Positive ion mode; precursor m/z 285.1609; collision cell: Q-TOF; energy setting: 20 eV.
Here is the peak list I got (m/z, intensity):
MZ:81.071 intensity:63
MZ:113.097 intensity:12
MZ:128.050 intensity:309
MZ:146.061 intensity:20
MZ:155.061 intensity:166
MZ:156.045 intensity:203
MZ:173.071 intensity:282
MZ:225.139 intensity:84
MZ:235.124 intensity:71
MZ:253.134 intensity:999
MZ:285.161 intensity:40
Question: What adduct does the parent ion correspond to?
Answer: [M+H]+
Question: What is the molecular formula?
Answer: C17H20N2O2
Question: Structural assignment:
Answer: COC1(C(C)NC(=O)c2nccc3ccccc23)CCC1
